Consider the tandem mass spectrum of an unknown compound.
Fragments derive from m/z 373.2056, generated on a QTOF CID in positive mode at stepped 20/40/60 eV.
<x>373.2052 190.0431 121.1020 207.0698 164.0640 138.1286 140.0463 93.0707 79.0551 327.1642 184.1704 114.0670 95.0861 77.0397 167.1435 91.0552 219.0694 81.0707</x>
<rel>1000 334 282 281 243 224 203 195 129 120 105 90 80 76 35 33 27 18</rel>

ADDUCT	[M+H]+
NEUTRAL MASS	372.1973
FRAGMENTS	207.0698 C6H9F2N4O2+, 190.0431 C6H6F2N3O2+, 164.0640 C5H8F2N3O+
FORMULA	C17H26F2N4O3
GROUPS	urea; pyrazole
SMILES	CCOC1CC(NC(=O)Nc2cc(OC(F)F)n(C)n2)C12CCCCC2
